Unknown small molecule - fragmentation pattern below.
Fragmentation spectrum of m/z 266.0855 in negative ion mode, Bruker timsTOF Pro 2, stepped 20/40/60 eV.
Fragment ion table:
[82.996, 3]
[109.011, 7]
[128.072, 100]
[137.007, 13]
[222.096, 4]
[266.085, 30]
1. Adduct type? [M-H]-
2. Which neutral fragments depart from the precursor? CO2 (carbon dioxide) to 222.096
3. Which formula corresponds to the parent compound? C13H17NO3S
4. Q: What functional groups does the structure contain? carboxylic acid, amide, piperidine, thiophene
5. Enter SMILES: O=C(O)C1CCCCN1C(=O)CCc1ccsc1
